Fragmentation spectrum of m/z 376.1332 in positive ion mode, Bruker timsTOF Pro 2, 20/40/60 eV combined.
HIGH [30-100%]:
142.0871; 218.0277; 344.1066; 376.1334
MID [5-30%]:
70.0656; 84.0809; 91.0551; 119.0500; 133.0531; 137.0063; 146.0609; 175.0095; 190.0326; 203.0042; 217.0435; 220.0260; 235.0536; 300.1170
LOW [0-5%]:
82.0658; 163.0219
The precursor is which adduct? [M+H]+. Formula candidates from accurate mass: C10H20ClF6N5O (-0.4 ppm), C18H21N3O4S (+1.7 ppm), C11H24ClFN5O4P (+5.5 ppm); 104 CHNOPSFCl formulas within 10 ppm. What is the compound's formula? C18H21N3O4S. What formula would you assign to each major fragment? 344.1066 C17H18N3O3S+; 218.0277 C11H8NO2S+; 217.0435 C11H9N2OS+; 190.0326 C10H8NOS+; 142.0871 C7H12NO2+. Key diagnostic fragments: 84.0809 = tetrahydropyridinium (piperidine type). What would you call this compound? methyl 4-[2-(2-methoxyphenyl)-1,3-thiazole-4-amido]piperidine-1-carboxylate. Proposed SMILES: COC(=O)N1CCC(NC(=O)c2csc(-c3ccccc3OC)n2)CC1.
